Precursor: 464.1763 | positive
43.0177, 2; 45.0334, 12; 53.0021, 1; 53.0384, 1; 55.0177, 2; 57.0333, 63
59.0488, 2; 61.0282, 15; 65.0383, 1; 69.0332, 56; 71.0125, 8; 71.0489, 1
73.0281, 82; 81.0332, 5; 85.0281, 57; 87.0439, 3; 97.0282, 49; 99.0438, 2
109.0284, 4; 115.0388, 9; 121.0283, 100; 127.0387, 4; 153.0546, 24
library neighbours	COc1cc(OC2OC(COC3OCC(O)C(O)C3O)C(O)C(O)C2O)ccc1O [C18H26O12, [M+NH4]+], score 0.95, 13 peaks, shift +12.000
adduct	[M+NH4]+
formula	C19H26O12
fragments	153.0546 C8H9O3+, 121.0283 C7H5O2+, 97.0282 C5H5O2+, 85.0281 C4H5O2+, 73.0281 C3H5O2+, 69.0332 C4H5O+, 61.0282 C2H5O2+, 57.0333 C3H5O+
class	Organic oxygen compounds > Organooxygen compounds > Carbohydrates and carbohydrate conjugates
smiles	C1OC(OCC2OC(Oc3ccccc3C(=O)OC)C(O)C(O)C2O)C(O)C(O)C1O
name	Gaultherin
instrument	Orbitrap ID-X
collision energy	60% (normalized)
